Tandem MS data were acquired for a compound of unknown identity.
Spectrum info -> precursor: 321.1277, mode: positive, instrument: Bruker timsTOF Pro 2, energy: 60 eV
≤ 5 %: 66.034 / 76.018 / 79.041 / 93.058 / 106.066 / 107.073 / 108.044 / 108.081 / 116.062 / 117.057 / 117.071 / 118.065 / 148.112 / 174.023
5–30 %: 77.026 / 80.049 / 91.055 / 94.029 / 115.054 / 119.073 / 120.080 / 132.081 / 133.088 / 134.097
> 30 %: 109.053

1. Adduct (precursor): [M+H]+
2. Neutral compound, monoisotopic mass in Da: 320.1195
3. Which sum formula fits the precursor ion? C16H21N2O3S+
4. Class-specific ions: 91.055 = benzyl/tropylium
5. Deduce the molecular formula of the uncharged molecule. C16H20N2O3S
6. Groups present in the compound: methoxy; aniline nitrogen; sulfonamide; benzene ring; pyridine
7. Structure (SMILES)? c1cc(C)c(NS(=O)(=O)c2ccc(OC)nc2)c(C(C)C)c1
